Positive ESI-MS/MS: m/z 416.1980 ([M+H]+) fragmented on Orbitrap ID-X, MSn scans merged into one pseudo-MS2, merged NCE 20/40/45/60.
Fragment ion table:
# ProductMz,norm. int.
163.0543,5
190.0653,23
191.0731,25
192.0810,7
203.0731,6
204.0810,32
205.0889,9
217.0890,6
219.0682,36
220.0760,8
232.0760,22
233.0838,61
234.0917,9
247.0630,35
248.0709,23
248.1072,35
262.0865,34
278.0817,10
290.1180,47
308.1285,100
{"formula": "C25H25N3O3", "smiles": "Cc1ccnc(NC(c2ccc(OC)c(OCC)c2)c2ccc3cccnc3c2O)c1"}
